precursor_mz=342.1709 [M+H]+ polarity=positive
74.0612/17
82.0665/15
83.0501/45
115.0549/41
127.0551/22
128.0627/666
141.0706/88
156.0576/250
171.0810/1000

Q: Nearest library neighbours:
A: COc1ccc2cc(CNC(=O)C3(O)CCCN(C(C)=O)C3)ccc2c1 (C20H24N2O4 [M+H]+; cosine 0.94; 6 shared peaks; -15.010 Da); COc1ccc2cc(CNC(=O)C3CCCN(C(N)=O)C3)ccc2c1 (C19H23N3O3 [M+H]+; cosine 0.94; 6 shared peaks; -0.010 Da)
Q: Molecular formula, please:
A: C20H23NO4
Q: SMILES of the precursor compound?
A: COc1ccc2cccc(CC(=O)N3CCOC4(CCOC4)C3)c2c1
Q: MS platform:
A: Bruker timsTOF Pro 2
Q: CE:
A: 60 eV
Q: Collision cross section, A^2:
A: 179.3
